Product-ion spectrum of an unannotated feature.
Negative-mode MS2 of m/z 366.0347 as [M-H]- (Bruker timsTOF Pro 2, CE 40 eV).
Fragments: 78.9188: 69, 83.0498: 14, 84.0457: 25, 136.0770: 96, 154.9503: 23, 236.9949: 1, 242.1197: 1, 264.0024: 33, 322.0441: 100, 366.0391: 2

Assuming [M-H]-, what neutral mass results? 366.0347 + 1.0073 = 367.0420 Da.
Elemental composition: C16H18BrNO4, +0.2 ppm, RDBE 8.
Consistent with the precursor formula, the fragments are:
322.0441 C15H17BrNO2-, loss of carbon dioxide (CO2)
264.0024 C12H11BrNO-, loss of C4H6O3
154.9503 C6H4Br-, loss of C10H13NO4
136.0770 C8H10NO-, loss of C8H7BrO3
84.0457 C4H6NO-, loss of C12H11BrO3
83.0498 C5H7O-, loss of C11H10BrNO3
78.9188 Br-, loss of C16H17NO4; bromide
Parts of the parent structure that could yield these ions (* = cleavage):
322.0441 *C1CC1C(=O)NC1(c2ccc(Br)cc2)CCOCC1
154.9503 *c1ccc(Br)cc1
84.0457 *NC(=O)C1CC1*
83.0498 *C1(*)CCOCC1
Solution: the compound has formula C16H18BrNO4 and SMILES O=C(O)C1CC1C(=O)NC1(c2ccc(Br)cc2)CCOCC1.
